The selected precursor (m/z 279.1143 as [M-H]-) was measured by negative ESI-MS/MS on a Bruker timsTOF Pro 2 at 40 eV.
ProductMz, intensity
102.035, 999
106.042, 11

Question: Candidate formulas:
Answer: C17H16N2O2 (+1.4 ppm), C12H19F3N2S (-1.9 ppm), C11H18F2N2O4 (-6.7 ppm); 24 CHNOPSFCl formulas within 10 ppm
Question: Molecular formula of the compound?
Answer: C17H16N2O2
Question: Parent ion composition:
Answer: C17H15N2O2-
Question: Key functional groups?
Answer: amide, methoxy, nitrile, benzene ring
Question: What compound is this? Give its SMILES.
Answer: COc1ccc(CCNC(=O)c2ccc(C#N)cc2)cc1
